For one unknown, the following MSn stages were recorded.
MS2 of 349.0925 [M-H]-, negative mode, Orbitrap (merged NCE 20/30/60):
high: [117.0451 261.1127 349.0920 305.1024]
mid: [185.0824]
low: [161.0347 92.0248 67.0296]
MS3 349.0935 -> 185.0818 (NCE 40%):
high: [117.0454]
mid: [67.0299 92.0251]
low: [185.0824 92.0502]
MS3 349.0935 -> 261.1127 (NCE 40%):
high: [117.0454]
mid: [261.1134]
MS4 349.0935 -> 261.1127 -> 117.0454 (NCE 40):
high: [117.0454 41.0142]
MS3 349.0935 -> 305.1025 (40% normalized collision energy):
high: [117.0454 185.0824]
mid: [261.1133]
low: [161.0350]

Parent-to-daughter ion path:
C18H13N4O4- -(C2O4)-> C16H13N4-
C18H13N4O4- -(CO2)-> C17H13N4O2-
formula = C18H14N4O4
smiles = O=C(O)c1ccc(Nc2ccnc(Nc3cccc(C(=O)O)c3)n2)cc1
